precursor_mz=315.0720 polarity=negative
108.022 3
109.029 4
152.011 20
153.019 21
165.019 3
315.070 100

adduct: [M-H]-
formula: C13H16O9
fragments: 153.019 C7H5O4-; 152.011 C7H4O4-; 109.029 C6H5O2-
neutral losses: C6H10O5 (an anhydrohexose) to 153.019
class: Organic oxygen compounds > Organooxygen compounds > Carbohydrates and carbohydrate conjugates
smiles: O=C(O)c1cc(OC2OC(CO)C(O)C(O)C2O)ccc1O
instrument: Orbitrap ID-X
collision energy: 20% (normalized)
